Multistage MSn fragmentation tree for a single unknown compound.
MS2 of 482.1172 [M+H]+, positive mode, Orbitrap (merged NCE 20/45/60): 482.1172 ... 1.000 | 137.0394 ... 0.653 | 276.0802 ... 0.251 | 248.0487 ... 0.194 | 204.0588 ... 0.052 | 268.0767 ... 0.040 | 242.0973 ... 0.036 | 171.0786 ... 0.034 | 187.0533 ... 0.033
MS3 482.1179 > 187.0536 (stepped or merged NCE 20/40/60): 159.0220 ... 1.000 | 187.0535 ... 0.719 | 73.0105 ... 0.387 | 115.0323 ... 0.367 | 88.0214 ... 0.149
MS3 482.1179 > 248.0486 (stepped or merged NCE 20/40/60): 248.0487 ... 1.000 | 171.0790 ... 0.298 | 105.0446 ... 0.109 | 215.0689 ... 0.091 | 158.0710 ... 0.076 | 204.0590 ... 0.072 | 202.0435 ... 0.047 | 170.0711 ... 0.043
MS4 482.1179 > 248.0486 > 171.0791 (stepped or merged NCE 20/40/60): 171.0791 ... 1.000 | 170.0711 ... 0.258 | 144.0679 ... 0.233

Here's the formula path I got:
C24H21FN3O5S+ -(C17H10FNO3)-> C7H11N2O2S+
C24H21FN3O5S+ -(C13H11FO3)-> C11H10N3O2S+
Question: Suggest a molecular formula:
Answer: C24H20FN3O5S
Question: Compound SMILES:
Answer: CCOC(=O)c1sc(N2C(=O)C(=O)C(=C(O)c3ccc(C)c(F)c3)C2c2cccnc2)nc1C
